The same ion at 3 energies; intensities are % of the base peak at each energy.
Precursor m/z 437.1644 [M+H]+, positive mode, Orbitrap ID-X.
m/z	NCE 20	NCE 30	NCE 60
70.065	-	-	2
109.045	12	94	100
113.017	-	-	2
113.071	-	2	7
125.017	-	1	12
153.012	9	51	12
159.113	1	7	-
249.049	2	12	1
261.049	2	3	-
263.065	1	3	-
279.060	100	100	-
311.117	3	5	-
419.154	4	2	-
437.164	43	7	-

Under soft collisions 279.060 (C13H12FN2O2S+) leads; under hard collisions 109.045 (C7H6F+) leads.
Major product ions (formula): 279.060 C13H12FN2O2S+; 249.049 C12H10FN2OS+; 153.012 C6H5N2OS+; 125.017 C5H5N2S+; 109.045 C7H6F+. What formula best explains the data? C20H25FN4O4S. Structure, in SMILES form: CCOC(=O)N1CCN(C(=O)CSc2ncc(CO)n2Cc2ccc(F)cc2)CC1.
